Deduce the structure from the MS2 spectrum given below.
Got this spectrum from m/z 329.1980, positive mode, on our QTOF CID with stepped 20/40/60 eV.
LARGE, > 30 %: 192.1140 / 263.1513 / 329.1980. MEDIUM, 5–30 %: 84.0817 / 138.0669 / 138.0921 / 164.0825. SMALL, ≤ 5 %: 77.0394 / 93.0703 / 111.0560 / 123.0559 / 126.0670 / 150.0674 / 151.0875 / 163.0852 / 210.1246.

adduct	[M+H]+
formula	C18H24N4O2
name	N-[1-(4-methyl-3-oxo-3,4-dihydropyrazin-2-yl)piperidin-3-yl]bicyclo[2.2.1]hept-5-ene-2-carboxamide
smiles	Cn1ccnc(N2CCCC(NC(=O)C3CC4C=CC3C4)C2)c1=O
